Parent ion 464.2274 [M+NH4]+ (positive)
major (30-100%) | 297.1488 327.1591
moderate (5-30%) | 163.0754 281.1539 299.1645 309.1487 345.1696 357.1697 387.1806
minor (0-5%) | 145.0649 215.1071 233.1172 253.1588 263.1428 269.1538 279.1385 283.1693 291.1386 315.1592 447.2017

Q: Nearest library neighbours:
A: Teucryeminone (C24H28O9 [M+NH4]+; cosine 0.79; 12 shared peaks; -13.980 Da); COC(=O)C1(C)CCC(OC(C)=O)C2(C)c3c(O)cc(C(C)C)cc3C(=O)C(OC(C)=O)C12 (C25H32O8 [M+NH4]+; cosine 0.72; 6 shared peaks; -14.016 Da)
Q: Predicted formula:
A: C24H30O8
Q: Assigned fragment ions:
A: 387.1806 C22H27O6+, 357.1697 C21H25O5+, 327.1591 C20H23O4+, 309.1487 C20H21O3+, 297.1488 C19H21O3+
Q: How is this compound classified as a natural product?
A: Terpenoids / Diterpenoids
Q: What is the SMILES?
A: CC(=O)OCC12C(=O)CC(C)C3(CC(c4ccoc4)OC3OC(C)=O)C1CCCC21CO1
Q: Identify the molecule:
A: Gnaphalidin
Q: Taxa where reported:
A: Teucrium gnaphalodes
Q: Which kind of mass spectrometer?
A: Orbitrap ID-X
Q: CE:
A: NCE 15%
